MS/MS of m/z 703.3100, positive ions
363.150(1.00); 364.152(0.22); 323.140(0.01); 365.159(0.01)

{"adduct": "[2M+Na]+", "formula": "C17H22F2N2O3", "instrument": "Bruker timsTOF Pro 2", "collision_energy": "60 eV", "ccs": "245.1"}
